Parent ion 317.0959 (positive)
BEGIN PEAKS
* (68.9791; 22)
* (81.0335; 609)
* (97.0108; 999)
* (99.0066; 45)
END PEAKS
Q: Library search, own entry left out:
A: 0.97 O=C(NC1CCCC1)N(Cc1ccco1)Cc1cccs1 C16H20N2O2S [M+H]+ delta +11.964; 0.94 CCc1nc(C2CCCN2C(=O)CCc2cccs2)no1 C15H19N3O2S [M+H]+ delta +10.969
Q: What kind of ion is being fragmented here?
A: [M+H]+
Q: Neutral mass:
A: 316.0882
Q: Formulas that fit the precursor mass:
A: C16H16N2O3S (+1.5 ppm), C14H18FO5P (+3.3 ppm), C13H20ClF3OS (+3.4 ppm), C9H19ClFN4O3P (+6.0 ppm); 63 CHNOPSFCl formulas within 10 ppm
Q: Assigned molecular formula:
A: C16H16N2O3S
Q: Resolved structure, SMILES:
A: O=C(NCc1ccco1)N(Cc1ccco1)Cc1cccs1
Q: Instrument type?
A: Bruker timsTOF Pro 2
Q: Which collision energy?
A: 60 eV
Q: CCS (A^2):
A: 167.2
